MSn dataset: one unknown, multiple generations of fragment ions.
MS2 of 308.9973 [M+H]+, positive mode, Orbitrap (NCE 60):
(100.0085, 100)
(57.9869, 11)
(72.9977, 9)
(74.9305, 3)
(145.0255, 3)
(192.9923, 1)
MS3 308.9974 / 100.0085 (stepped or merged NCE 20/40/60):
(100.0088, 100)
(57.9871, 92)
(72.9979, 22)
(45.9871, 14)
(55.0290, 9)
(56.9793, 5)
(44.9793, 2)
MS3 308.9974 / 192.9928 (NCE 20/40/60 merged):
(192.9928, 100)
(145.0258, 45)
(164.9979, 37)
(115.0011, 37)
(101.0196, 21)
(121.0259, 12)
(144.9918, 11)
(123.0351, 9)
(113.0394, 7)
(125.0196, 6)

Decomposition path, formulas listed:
C10H8F3N2O2S2+, minus C7H4F3O2S gives C3H4N2S+
C10H8F3N2O2S2+, minus C3H4N2OS gives C7H4F3OS+
FORMULA: C10H7F3N2O2S2
SMILES: O=S(=O)(Nc1nccs1)c1cccc(C(F)(F)F)c1
